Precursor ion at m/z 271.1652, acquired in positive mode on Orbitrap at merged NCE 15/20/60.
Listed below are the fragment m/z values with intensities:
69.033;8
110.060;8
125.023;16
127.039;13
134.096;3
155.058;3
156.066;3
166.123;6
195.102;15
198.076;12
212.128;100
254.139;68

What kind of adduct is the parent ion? [M+NH4]+. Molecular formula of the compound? C13H19NO4. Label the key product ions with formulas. 254.139 C13H20NO4+, 212.128 C11H18NO3+, 195.102 C11H15O3+, 127.039 C6H7O3+, 125.023 C6H5O3+. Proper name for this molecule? Campyrone A. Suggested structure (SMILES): CCC(C)C(NC(C)=O)c1cc(OC)cc(=O)o1.
